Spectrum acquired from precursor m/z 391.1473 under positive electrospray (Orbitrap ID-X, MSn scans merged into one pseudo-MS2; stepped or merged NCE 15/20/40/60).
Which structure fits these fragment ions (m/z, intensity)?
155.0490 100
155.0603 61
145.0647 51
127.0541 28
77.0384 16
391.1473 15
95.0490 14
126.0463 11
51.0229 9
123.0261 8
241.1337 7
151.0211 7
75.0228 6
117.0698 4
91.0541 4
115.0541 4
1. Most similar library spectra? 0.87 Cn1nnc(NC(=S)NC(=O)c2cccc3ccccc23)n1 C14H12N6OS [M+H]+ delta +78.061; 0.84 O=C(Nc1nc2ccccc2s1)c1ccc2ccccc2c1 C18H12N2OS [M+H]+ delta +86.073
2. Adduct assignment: [M+H]+
3. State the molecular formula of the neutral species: C23H22N2O2S
4. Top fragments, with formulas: 241.1337 C15H17N2O+, 155.0490 C11H7O+, 127.0541 C10H7+, 126.0463 C10H6+, 123.0261 C7H7S+, 95.0490 C6H7O+, 77.0384 C6H5+, 51.0229 C4H3+
5. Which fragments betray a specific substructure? 77.0384 = phenyl
6. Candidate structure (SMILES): c1ccc2cccc(C(=O)N3CCN(C(=O)C4CC4c4cccs4)CC3)c2c1
